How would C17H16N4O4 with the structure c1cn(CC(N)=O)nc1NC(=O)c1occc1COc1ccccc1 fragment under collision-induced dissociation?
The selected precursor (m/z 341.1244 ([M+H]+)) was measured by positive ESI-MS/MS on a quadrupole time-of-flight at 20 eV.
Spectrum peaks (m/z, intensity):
**big peaks (over 30%)** 202.062 [C10H8N3O2+] 247.083 [C11H11N4O3+]
**mid-size peaks (5 to 30%)** 141.078 [C5H9N4O+] 167.057 [C6H7N4O2+] 201.055 [C12H9O3+] 323.114 [C17H15N4O3+] 341.126 [C17H17N4O4+]
**small peaks (up to 5%)** 107.049 [C7H7O+] 140.053 190.062 [C9H8N3O2+]
